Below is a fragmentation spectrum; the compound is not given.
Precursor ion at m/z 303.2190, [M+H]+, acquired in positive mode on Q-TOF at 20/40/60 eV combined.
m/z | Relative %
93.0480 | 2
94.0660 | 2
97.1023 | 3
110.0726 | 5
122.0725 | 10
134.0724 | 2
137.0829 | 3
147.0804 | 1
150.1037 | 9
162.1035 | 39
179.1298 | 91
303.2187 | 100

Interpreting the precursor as [M+H]+ gives M = 303.2190 - 1.0073, i.e. 302.2117 Da.
With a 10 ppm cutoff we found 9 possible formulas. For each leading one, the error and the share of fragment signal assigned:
C14H27FN4O2 -0.3 ppm, 98%
C15H31N2O2P -2.0 ppm, 99%
C16H31ClN2O -2.5 ppm, 98%
C17H26N4O +3.5 ppm, 99%
Coverage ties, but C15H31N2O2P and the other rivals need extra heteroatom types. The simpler C17H26N4O is right (+3.5 ppm; RDBE 7).
Which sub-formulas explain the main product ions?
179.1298 C9H15N4+, loss of C8H12O
162.1035 C9H12N3+, loss of C8H15NO
150.1037 C8H12N3+, loss of C9H15NO
137.0829 C6H9N4+, loss of C11H18O
122.0725 C6H8N3+, loss of C11H19NO
110.0726 C5H8N3+, loss of C12H19NO
97.1023 C7H13+, loss of C10H14N4O
Rough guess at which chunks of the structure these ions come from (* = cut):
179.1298 *NCc1nnc(C2CC2)n1C1CC1
162.1035 *Cc1nnc(C2CC2)n1C1CC1
150.1037 *c1nnc(C2CC2)n1C1CC1
97.1023 *CC1CCCCC1
We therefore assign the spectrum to O=C(CC1CCCCC1)NCc1nnc(C2CC2)n1C1CC1, a compound of formula C17H26N4O.
